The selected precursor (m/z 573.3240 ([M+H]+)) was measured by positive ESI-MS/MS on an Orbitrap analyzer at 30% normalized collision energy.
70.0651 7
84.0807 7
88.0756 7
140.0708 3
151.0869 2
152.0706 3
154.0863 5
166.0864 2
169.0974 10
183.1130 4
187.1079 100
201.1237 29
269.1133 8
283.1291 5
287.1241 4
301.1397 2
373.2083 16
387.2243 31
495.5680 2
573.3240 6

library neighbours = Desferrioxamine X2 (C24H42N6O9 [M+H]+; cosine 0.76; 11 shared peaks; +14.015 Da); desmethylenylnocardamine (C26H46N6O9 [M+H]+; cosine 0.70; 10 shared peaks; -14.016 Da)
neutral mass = 572.3170
formula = C25H44N6O9
groups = lactam
smiles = O=C1CCC(=O)N(O)CCCCCNC(=O)CCC(=O)N(O)CCCCNC(=O)CCC(=O)N(O)CCCCN1
name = Desferrioxamine X1
